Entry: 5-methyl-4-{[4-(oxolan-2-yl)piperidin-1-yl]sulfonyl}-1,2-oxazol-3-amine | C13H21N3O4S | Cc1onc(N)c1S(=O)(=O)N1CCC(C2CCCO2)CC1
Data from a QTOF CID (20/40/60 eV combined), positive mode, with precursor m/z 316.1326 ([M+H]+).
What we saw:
190.0287[999] 316.1332[934] [C13H22N3O4S+] 161.0022[843] [C4H5N2O3S+] 173.0020[220] [C5H5N2O3S+] 178.0291[116] 93.0709[109] [C7H9+] 121.1022[91] [C9H13+] 154.1232[86] [C9H16NO+] 218.0861[75] [C9H16NO3S+] 98.0474[65] [C4H6N2O+] 155.1314[63] [C9H17NO+]
CCS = 163.5
